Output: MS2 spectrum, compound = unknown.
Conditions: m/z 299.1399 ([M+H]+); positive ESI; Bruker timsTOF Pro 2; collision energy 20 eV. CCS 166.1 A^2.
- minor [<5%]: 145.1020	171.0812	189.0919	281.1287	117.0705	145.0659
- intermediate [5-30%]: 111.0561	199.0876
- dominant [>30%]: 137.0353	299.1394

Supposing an [M+H]+ ion, M works out to 299.1399 - 1.0073 = 298.1326 Da.
32 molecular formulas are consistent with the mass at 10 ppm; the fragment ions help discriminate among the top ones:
C17H18N2O3 +3.0 ppm, 98%
C12H19ClN6O +5.8 ppm, 94%
C11H19N6O2P +6.4 ppm, 100%
C10H15FN8O2 +8.1 ppm, 100%
Fragment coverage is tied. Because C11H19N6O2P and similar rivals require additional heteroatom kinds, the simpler C17H18N2O3 is chosen (+3.0 ppm; RDBE 10).
Formulas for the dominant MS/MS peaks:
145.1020 C11H13+, loss of C6H6N2O3
137.0353 C6H5N2O2+, loss of C11H14O
111.0561 C5H7N2O+, loss of C12H12O2
The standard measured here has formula C17H18N2O3 and structure c1cccc(C2OCCCC2C(=O)Nc2ncccc2O)c1.
